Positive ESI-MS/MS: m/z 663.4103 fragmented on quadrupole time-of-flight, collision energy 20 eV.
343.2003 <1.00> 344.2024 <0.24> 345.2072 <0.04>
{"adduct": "[2M+Na]+", "neutral_mass": "320.2100", "formula": "C18H28N2O3", "fragments": "343.2003 C18H28N2NaO3+"}
